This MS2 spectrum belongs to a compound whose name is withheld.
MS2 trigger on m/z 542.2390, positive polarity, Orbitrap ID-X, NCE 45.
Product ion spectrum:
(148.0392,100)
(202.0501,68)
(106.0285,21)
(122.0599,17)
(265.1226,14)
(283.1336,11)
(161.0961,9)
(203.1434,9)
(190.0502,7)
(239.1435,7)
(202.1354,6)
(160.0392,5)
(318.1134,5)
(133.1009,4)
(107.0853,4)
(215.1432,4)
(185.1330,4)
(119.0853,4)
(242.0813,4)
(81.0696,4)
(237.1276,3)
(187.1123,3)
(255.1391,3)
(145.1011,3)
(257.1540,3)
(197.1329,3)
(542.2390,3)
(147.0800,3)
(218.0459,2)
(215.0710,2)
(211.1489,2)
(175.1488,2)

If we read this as [M+H]+, the neutral should be 542.2390 - 1.0073 = 541.2317 Da.
Accurate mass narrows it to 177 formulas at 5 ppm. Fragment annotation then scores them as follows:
C25H32ClN9O3 +0.1 ppm, 100%
C22H35N7O7S -0.3 ppm, 100%
C24H32N9O4P +0.4 ppm, 100%
C30H39NO4S2 -0.6 ppm, 100%
C29H35NO9 +1.0 ppm, 100%
Parsimony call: C29H35NO9 (+1.0 ppm, RDBE 13) beats C25H32ClN9O3, which covers the fragments equally but needs more heteroatom kinds.
Interpretation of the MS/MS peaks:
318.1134 C20H16NO3+, loss of C9H20O6
203.1434 C14H19O+, loss of C15H17NO8
202.1354 C14H18O+, loss of C15H18NO8
202.0501 C11H8NO3+, loss of C18H28O6
190.0502 C10H8NO3+, loss of C19H28O6
161.0961 C11H13O+, loss of C18H23NO8
160.0392 C9H6NO2+, loss of C20H30O7
Possible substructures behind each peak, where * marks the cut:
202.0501 *c1cc(-c2cccnc2)oc(=O)c1C(*)O
190.0502 *Oc1cc(-c2cccnc2)oc(=O)c1*
The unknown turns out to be 7-deacetylpyripyropene A; its formula is C29H35NO9 and its SMILES is C1CC2(C)C(CC(O)C3(C)Oc4cc(-c5cccnc5)oc(=O)c4C(O)C23)C(C)(COC(C)=O)C1OC(C)=O.
Which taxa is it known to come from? Neosartorya pseudofischeri, Aspergillus fumigatus and others
